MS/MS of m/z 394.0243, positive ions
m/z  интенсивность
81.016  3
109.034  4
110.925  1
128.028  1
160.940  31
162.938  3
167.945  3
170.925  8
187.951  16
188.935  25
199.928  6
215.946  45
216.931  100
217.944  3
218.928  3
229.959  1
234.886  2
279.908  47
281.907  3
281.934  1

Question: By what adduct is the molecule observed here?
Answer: [M+H]+
Question: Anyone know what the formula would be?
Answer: C13H17BrFN3O3S
Question: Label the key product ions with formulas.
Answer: 279.908 C7H4BrFNO3S+; 215.946 C7H4BrFNO+; 187.951 C6H4BrFN+
Question: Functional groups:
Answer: amide, secondary amine, sulfonamide, benzene ring, piperidine, aryl fluoride, aryl bromide
Question: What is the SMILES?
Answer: CNC1CCCN(C(=O)c2cc(F)cc(S(N)(=O)=O)c2Br)C1
Question: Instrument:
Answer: Bruker timsTOF Pro 2
Question: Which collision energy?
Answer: 60 eV
Question: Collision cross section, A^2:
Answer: 182.5
